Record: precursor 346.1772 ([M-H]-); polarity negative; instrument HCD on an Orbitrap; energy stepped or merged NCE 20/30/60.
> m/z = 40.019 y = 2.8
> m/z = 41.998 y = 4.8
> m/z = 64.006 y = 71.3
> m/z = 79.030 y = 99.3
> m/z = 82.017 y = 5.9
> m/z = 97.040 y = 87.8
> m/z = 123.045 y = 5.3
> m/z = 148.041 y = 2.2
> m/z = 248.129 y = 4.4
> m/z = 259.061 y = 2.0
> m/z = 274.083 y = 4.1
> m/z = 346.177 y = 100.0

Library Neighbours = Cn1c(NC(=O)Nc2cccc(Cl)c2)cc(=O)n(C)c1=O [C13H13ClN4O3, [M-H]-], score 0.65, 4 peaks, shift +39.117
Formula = C18H25N3O4
Fragments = 97.040 C4H5N2O-, 79.030 C4H3N2-, 64.006 C3N2-
Diagnostic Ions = 41.998 = cyanate
Smiles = CCCCOc1ccc(C(C)NC(=O)c2cc(=O)[nH]n2C)cc1OC
